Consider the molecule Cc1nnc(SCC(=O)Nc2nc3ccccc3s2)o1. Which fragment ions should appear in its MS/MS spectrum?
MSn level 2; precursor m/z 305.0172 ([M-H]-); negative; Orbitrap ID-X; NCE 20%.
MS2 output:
98.036	11
114.997	78
149.018	66
158.978	7
165.979	4
204.012	4
231.035	97
263.007	100
305.018	51
